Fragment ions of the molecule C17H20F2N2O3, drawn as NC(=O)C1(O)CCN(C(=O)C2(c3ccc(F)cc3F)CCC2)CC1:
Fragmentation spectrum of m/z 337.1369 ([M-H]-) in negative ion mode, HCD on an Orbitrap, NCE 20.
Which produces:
337.137:100 190.067:52 125.072:28 317.130:4 41.998:4
